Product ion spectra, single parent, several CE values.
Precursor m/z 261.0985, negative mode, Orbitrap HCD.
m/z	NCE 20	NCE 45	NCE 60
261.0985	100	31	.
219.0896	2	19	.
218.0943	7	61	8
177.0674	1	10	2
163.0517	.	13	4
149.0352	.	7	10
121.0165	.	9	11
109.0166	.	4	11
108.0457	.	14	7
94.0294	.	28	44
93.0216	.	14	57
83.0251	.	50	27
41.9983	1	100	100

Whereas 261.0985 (C12H13N4O3-) is the most intense fragment under gentle conditions, 41.9983 (CNO-) prevails under harsh ones.
adduct	[M-H]-
fragments	219.0896 C10H11N4O2-, 218.0943 C11H12N3O2-, 177.0674 C9H9N2O2-, 163.0517 C8H7N2O2-, 149.0352 C7H5N2O2-, 108.0457 C6H6NO-, 94.0294 C5H4NO-, 83.0251 C3H3N2O-
formula	C12H14N4O3
smiles	O=C(c1ccc(=O)[nH]c1)N1CCN2C(=O)NCC2C1
